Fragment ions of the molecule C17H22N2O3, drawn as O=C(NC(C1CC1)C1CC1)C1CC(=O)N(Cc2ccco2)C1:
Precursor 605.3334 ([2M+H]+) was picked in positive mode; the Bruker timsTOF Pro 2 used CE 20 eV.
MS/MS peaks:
81.034 4 C5H5O+
95.086 17 C7H11+
235.145 19 C13H19N2O2+
303.171 100 C17H23N2O3+
Ion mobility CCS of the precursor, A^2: 247.5
